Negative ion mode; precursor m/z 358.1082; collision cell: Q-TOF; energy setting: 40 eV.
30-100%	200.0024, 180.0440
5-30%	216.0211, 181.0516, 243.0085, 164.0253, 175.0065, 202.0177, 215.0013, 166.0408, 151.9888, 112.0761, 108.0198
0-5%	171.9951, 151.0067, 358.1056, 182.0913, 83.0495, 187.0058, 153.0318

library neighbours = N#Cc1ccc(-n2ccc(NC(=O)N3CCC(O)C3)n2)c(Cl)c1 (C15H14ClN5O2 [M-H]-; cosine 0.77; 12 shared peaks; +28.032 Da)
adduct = [M-H]-
formula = C17H18ClN5O2
smiles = CC1CN(C(=O)Nc2ccn(-c3ccc(C#N)cc3Cl)n2)CC1CO
